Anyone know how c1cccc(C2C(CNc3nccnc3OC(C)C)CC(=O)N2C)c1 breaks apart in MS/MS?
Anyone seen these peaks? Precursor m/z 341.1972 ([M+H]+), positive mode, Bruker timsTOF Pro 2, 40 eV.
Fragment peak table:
91.055 (12), 97.040 (9), 117.071 (3), 124.051 (100), 129.070 (5), 131.086 (6), 176.108 (18), 215.118 (5), 224.119 (6), 281.141 (13)
